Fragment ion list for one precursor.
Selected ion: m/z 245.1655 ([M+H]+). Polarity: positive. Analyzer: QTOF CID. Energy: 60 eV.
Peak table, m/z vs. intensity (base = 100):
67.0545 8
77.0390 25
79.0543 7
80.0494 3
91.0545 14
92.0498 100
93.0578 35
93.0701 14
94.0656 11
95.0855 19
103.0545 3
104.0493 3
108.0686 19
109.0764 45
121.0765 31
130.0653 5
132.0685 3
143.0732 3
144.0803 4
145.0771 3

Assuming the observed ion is [M+H]+, M is 245.1655 - 1.0073 = 244.1582 Da.
Of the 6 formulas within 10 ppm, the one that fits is C15H20N2O (+2.7 ppm, RDBE 7).
Breaking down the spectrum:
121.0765 C7H9N2+, loss of C8H12O
109.0764 C6H9N2+, loss of C9H12O
93.0578 C6H7N+, loss of C9H14NO
92.0498 C6H6N+, loss of C9H15NO
77.0390 C6H5+, loss of C9H16N2O; phenyl
Structure: c1c(NC(C)=O)cccc1NC1CCCC2CC21 (C15H20N2O).
